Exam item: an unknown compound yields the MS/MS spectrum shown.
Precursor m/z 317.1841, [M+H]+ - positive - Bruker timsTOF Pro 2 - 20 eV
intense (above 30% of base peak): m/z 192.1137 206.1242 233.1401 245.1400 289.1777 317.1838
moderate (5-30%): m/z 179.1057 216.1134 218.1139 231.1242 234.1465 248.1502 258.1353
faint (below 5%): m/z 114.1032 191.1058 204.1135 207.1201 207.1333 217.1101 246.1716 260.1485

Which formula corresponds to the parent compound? C14H20N8O
Which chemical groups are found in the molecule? phenol; aniline nitrogen; pyrrolidine; pyrimidine
Compound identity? 6-[1-(1-methyl-1H-1,2,3,4-tetrazol-5-yl)pyrrolidin-3-yl]-2-(pyrrolidin-1-yl)pyrimidin-4-ol
Structural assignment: n1c(C2CCN(c3nnnn3C)C2)cc(O)nc1N1CCCC1
